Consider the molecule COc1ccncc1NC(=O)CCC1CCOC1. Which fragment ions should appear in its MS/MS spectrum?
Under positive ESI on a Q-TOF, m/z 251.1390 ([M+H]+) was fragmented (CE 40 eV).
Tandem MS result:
>30%	125.071 [C6H9N2O+]	110.048 [C5H6N2O+]
5-30%	83.050 [C5H7O+]	123.055 [C6H7N2O+]
<5%	83.037 [C4H5NO+]	151.050 [C7H7N2O2+]	81.070 [C6H9+]	79.055 [C6H7+]
